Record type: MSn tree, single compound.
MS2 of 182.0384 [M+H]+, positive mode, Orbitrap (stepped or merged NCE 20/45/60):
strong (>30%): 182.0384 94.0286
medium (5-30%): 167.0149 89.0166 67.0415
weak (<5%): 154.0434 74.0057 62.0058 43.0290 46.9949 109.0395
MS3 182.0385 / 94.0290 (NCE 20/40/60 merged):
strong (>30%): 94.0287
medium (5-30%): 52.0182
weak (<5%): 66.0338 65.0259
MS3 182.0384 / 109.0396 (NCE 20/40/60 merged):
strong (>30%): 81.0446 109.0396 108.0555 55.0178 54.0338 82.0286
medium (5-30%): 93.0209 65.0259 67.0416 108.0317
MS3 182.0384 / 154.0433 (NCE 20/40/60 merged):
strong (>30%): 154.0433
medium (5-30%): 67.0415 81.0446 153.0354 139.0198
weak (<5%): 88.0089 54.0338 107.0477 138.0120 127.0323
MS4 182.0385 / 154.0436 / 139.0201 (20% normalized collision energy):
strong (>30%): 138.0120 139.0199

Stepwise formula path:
C7H8N3OS+, minus CO gives C6H8N3S+, minus CH3 gives C5H5N3S+
Elemental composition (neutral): C7H7N3OS. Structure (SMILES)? CSc1n[nH]c(-c2ccco2)n1.
